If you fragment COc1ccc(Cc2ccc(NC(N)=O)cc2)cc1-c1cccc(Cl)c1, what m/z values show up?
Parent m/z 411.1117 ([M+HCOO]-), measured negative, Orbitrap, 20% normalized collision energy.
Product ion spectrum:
#m/z (Th)	Intensity	Ion
41.998	25	CNO-
44.998	1000
365.105	189	C21H18ClN2O2-
